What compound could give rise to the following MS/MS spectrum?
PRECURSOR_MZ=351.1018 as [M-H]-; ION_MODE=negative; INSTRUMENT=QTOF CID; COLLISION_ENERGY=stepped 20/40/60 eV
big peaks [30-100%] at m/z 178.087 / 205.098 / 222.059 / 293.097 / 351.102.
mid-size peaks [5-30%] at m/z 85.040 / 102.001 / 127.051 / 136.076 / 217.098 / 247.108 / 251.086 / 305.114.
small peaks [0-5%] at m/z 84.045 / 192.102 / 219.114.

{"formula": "C16H20N2O5S", "smiles": "C(CNC(=O)C1CSCN1C(C)=O)c1ccc(OCC(=O)O)cc1"}
